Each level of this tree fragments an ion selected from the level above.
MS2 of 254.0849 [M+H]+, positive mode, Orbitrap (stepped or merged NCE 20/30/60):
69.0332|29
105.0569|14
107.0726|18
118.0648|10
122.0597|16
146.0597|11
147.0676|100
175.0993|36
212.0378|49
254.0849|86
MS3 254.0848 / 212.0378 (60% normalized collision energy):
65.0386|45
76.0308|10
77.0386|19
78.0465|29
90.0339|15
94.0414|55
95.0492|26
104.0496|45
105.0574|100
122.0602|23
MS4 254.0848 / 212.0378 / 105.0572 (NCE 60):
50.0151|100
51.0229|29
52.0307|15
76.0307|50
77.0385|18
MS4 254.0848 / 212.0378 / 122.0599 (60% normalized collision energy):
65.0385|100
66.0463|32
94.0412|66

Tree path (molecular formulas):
C12H16NO3S+, minus C3H6 gives C9H10NO3S+, minus C2H3O3S gives C7H7N+
FORMULA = C12H15NO3S
SMILES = CN(C(=O)C1CC1)c1ccc(S(C)(=O)=O)cc1
